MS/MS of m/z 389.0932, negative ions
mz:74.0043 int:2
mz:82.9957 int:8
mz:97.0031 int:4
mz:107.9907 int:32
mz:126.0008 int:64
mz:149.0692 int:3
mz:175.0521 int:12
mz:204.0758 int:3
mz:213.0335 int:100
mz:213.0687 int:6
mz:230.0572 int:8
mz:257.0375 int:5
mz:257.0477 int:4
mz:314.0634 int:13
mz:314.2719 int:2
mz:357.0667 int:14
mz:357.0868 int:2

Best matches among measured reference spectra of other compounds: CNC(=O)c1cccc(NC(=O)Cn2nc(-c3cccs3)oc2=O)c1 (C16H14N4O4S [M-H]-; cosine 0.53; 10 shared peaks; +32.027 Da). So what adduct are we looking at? [M+Cl]-. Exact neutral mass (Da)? 354.1249. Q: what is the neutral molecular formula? C16H22N2O5S. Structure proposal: N(c1cc(C(=O)NC2CCC(C(=O)O)CC2)ccc1C)S(C)(=O)=O. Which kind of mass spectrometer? Bruker timsTOF Pro 2. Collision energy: 20/40/60 eV combined. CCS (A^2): 198.1.
